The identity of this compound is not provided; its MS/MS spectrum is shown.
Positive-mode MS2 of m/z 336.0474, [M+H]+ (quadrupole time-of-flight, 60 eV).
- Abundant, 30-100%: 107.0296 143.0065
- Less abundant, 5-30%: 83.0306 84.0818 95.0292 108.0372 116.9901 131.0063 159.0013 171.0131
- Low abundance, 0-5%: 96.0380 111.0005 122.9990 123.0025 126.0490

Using [M+H]+, the arithmetic 336.0474 - 1.0073 gives 335.0401 Da for M.
formula_candidates=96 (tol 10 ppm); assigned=C13H15ClFNO4S; error=+2.1 ppm; rdbe=6
Diagnostic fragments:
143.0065 C7H5ClF+, loss of C6H11NO4S
131.0063 C6H5ClF+, loss of C7H11NO4S
108.0372 C7H5F+, loss of C6H11ClNO4S
107.0296 C7H4F+, loss of C6H12ClNO4S
95.0292 C6H4F+, loss of C7H12ClNO4S
84.0818 C5H10N+, loss of C8H6ClFO4S; tetrahydropyridinium (piperidine type)
Observed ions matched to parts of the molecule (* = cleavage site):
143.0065 *c1cc(C)c(F)cc1Cl
131.0063 *c1cc(*)c(Cl)cc1F
108.0372 *c1cc(C)c(F)cc1*
107.0296 *c1cc(C)c(F)cc1*
Record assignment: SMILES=Cc1cc(S(=O)(=O)N2CCCCC2C(=O)O)c(Cl)cc1F; formula=C13H15ClFNO4S
